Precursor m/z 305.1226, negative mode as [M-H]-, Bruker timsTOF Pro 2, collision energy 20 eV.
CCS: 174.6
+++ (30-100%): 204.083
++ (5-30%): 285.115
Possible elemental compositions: C7H18ClF3N8 (+1.2 ppm), C15H16F2N4O (+2.2 ppm), C17H22O3S (+3.0 ppm), C15H24F2S2 (+3.7 ppm), C8H21F2N4O4P (+9.9 ppm); 34 CHNOPSFCl formulas within 10 ppm
What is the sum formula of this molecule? C15H16F2N4O
Propose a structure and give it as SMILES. O=C(NCc1nnc[nH]1)C1(c2ccc(F)cc2F)CCCC1
